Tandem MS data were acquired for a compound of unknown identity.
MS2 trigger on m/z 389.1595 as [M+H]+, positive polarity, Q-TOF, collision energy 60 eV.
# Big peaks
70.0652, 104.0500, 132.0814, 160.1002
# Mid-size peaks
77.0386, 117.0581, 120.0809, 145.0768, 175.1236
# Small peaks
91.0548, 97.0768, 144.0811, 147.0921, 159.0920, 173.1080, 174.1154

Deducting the [M+H]+ adduct from the precursor gives 389.1595 - 1.0073 = 388.1522 Da.
Filtering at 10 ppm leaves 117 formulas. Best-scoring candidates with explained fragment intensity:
C17H29ClN4S2 0.0 ppm, 100%
C20H19F3N4O +2.9 ppm, 100%
C22H20N4O3 -3.4 ppm, 100%
Fragment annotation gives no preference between C20H19F3N4O and C22H20N4O3; C20H19F3N4O is the formula (+2.9 ppm, RDBE 12).
Assign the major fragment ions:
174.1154 C11H14N2+, loss of C9H6F3N2O
159.0920 C10H11N2+, loss of C10H9F3N2O
144.0811 C10H10N+, loss of C10H10F3N3O
120.0809 C8H10N+, loss of C12H10F3N3O
104.0500 C7H6N+, loss of C13H14F3N3O
77.0386 C6H5+, loss of C14H15F3N4O; phenyl
70.0652 C4H8N+, loss of C16H12F3N3O
Substructure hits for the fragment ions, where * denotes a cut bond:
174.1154 *CN1CCN(c2ccccc2)CC1
159.0920 *N1CCN(c2ccccc2)CC1
144.0811 *CCN(CC*)c1ccccc1
77.0386 *c1ccccc1
The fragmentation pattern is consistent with FC(F)(F)c1cccc(-c2noc(CN3CCN(c4ccccc4)CC3)n2)c1, formula C20H19F3N4O.
